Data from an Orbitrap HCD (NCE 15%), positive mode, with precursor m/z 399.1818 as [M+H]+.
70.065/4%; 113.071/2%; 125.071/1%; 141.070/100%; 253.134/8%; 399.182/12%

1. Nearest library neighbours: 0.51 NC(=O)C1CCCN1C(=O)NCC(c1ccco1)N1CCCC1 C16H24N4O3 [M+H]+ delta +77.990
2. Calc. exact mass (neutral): 398.1743
3. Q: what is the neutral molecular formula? C24H22N4O2
4. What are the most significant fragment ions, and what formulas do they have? 253.134 C16H17N2O+; 141.070 C11H9+; 70.065 C4H8N+
5. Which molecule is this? N-[(naphthalen-1-yl)methyl]-3-(quinoxalin-2-yloxy)pyrrolidine-1-carboxamide
6. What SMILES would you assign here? O=C(NCc1cccc2ccccc12)N1CCC(Oc2cnc3ccccc3n2)C1
